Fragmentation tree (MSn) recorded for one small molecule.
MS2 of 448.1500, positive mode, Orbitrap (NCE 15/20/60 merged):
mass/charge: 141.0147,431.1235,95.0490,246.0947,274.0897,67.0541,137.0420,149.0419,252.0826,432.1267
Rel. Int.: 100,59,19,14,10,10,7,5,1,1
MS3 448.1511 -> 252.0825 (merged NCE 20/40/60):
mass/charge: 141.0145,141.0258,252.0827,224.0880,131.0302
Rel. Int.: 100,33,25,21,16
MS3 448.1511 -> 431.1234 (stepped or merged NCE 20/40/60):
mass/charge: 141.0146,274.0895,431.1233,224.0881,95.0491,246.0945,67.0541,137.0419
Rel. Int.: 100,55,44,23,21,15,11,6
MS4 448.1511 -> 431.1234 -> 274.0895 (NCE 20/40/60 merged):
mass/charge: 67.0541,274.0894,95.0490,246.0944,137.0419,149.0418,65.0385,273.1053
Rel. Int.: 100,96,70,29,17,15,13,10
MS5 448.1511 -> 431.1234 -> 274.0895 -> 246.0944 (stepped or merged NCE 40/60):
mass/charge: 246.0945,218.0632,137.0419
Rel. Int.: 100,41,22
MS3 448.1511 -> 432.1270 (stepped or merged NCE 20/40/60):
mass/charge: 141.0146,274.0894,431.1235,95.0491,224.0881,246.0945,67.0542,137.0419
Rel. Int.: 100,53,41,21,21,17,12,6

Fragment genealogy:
C22H24F2N3O3S+ -(H3N)-> C22H21F2N2O3S+ -(C7H5F2NO)-> C15H16NO2S+ -(CO)-> C14H16NOS+
{"adduct": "[M+H]+", "formula": "C22H23F2N3O3S", "class": "Benzenoids > Benzene and substituted derivatives > Benzoyl derivatives", "smiles": "NC(=O)c1c(NC(=O)C2CCCN(C(=O)c3cc(F)cc(F)c3)C2)sc2c1CCCC2", "name": "N-(3-carbamoyl-4,5,6,7-tetrahydro-1-benzothiophen-2-yl)-1-(3,5-difluorobenzoyl)piperidine-3-carboxamide"}
